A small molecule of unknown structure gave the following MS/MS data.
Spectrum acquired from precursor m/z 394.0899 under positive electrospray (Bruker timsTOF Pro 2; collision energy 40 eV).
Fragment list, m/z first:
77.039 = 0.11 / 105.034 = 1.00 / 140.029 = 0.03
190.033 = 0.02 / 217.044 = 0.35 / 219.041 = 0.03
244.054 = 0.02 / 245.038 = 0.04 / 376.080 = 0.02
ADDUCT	[M+H]+
FORMULA	C17H19N3O4S2
SMILES	CC1(NC(=O)Cc2csc(NC(=O)c3ccccc3)n2)CCS(=O)(=O)C1
